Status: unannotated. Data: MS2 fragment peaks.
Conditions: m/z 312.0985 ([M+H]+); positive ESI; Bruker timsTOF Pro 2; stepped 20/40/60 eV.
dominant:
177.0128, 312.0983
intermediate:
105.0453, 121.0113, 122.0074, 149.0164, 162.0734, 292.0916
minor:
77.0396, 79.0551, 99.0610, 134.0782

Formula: C14H15F2N3OS
Smiles: CC1CCC(F)(F)CN1C(=O)c1ccc(-c2cc[nH]n2)s1
